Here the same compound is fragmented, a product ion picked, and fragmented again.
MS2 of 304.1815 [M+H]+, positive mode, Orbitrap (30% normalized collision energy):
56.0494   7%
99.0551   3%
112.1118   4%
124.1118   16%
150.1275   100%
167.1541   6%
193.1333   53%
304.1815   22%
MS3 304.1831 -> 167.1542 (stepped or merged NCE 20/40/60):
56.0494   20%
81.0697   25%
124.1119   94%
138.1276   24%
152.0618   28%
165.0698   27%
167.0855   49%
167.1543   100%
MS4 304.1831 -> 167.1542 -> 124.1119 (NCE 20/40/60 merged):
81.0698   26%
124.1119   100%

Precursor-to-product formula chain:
C17H23FN3O+ -(C7H4FNO)-> C10H19N2+ -(C2H5N)-> C8H14N+
{"formula": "C17H22FN3O", "smiles": "O=C(Nc1ccccc1F)N1CC(N2CC3CCCC3C2)C1"}
